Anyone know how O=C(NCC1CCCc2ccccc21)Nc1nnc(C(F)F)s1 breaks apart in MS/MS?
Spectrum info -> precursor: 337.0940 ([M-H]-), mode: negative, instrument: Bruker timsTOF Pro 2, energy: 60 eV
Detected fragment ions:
{"peaks": [[57.9741,5],[72.9868,55],[74.9711,78],[81.9761,73],[108.9809,17],[129.9878,100,"C3HFN3S-"],[149.9942,63,"C3H2F2N3S-"],[150.0040,8]]}
